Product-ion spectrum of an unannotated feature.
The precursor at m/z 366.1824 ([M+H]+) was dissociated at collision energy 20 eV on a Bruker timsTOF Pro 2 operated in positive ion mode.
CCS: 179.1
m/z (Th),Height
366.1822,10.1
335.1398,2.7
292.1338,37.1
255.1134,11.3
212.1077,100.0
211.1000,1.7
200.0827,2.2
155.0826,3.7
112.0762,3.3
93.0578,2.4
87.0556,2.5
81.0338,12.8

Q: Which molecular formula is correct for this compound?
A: C21H23N3O3
Q: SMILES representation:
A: CC(NC(=O)N(C)Cc1ccco1)c1cccc(OCc2ccccn2)c1
Q: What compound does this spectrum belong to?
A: 3-[(furan-2-yl)methyl]-3-methyl-1-(1-{3-[(pyridin-2-yl)methoxy]phenyl}ethyl)urea
